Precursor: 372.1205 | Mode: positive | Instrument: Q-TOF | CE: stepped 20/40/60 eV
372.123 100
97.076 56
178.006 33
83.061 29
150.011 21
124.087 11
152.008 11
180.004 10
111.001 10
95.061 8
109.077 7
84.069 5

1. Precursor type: [M+Na]+
2. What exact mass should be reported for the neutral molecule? 349.1306
3. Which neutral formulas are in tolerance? C16H20ClN5O2 (+2.1 ppm), C11H25FNO8P (+3.1 ppm), C13H23F4NO3S (-6.3 ppm); 71 CHNOPSFCl formulas within 10 ppm
4. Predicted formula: C16H20ClN5O2
5. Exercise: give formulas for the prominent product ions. 178.006 C9H5ClNO+; 124.087 C6H10N3+; 97.076 C5H9N2+; 95.061 C5H7N2+; 83.061 C4H7N2+
6. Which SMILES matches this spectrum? Cn1cc(C(=O)NCC2CCCN2C(=O)c2cc(Cl)cn2C)cn1
